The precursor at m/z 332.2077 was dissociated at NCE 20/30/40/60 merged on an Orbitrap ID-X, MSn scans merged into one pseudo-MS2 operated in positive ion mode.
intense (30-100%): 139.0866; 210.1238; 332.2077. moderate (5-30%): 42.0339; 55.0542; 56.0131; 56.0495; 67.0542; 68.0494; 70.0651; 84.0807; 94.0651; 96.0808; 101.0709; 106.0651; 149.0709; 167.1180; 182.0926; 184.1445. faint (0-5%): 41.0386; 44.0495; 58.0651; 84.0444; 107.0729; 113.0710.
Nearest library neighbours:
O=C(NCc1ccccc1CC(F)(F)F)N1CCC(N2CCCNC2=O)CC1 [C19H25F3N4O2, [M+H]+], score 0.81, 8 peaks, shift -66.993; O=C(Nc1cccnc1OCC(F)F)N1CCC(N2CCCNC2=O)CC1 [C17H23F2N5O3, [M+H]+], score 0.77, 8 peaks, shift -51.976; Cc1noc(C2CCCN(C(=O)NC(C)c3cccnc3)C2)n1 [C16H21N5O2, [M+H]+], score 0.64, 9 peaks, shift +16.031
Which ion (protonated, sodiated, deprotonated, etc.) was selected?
[M+H]+
Which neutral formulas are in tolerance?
C14H29ClF3N3 (+0.6 ppm), C17H25N5O2 (-1.2 ppm), C12H26ClN9 (+1.4 ppm), C9H27ClFN9O (-2.1 ppm); 9 CHNOPSFCl formulas within 5 ppm
What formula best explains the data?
C17H25N5O2
Unsaturation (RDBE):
8
Identify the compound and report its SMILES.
Cc1ncccc1CNC(=O)N1CCC(N2CCCNC2=O)CC1
